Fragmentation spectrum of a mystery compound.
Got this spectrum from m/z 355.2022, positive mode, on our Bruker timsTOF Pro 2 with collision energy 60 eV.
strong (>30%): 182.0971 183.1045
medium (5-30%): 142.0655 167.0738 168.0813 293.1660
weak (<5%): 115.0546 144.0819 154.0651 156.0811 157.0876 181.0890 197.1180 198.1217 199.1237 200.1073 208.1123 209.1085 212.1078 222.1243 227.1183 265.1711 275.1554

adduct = [M+H]+
formula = C21H26N2O3
smiles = COC1(CNC(=O)c2cc(C3CC3)nc3ccc(C)cc23)CCOCC1
